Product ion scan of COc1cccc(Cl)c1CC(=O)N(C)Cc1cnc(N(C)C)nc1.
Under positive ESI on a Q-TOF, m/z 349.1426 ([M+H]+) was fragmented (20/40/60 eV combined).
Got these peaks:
MAJOR | 136.0876 / 349.1445
MODERATE | 122.0719 / 125.0158 / 138.1030 / 155.0264 / 165.1141
MINOR | 109.0767
CCS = 179.4
